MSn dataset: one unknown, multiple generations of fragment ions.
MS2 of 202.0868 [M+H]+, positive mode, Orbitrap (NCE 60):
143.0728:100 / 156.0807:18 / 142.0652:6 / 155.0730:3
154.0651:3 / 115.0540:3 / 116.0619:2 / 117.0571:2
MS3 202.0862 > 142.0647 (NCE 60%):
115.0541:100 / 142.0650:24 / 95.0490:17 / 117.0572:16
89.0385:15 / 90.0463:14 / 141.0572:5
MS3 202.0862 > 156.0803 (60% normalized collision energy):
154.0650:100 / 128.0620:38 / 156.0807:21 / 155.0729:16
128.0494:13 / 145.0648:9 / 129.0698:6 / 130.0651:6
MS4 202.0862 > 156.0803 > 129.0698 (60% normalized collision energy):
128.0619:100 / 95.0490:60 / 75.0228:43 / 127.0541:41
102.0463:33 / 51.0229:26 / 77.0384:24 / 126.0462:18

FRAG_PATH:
C12H12NO2+ -(C2H4O2)-> C10H8N+
C12H12NO2+ -(CH2O2)-> C11H10N+ -(CHN)-> C10H9+
So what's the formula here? C12H11NO2
Name: 4-quinolinepropanoic acid
Tentative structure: n1ccc(CCC(=O)O)c2ccccc12
